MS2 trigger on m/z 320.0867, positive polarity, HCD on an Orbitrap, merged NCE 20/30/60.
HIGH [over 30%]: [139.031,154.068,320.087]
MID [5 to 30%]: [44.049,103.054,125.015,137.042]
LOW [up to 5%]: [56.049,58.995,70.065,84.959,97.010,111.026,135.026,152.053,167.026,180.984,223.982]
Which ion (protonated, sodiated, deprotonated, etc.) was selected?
[M+H]+
What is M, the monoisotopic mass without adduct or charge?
319.0798
Looking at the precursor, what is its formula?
C17H19ClNOS+
Main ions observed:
154.068 C8H12NS+, 139.031 C8H8Cl+, 103.054 C8H7+
Identify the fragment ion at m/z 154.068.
C8H12NS+
Which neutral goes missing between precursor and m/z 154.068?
C9H7ClO
Motif-indicating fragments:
125.015 = chlorobenzyl
Identify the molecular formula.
C17H18ClNOS
RDBE:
9
Contained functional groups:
amide, benzene ring, pyrrolidine, thiophene, aryl chloride
Annotated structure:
O=C(CCc1cccc(Cl)c1)N1CCC(c2ccsc2)C1
